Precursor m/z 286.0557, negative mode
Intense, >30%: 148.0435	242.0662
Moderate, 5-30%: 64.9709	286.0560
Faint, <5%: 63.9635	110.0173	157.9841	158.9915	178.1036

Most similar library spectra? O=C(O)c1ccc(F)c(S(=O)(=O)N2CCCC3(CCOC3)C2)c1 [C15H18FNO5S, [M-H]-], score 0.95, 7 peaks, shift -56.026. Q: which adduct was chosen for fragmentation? [M-H]-. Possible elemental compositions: C10H8F3N5O2 (-0.1 ppm), C12H14FNO4S (+0.8 ppm), C9H19Cl2N3OS (+1.4 ppm), C13H10FN5S (-3.9 ppm), C12H17NO3S2 (-7.0 ppm); 37 CHNOPSFCl formulas within 10 ppm. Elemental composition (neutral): C12H14FNO4S. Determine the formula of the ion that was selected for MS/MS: C12H13FNO4S-. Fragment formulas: 242.0662 C11H13FNO2S-; 148.0435 C5H10NO2S-; 64.9709 HO2S-. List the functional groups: carboxylic acid; sulfonamide; benzene ring; aryl fluoride. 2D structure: C=CCN(CC)S(=O)(=O)c1cc(F)cc(C(=O)O)c1. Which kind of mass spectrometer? Bruker timsTOF Pro 2. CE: 20/40/60 eV combined. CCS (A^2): 163.5.
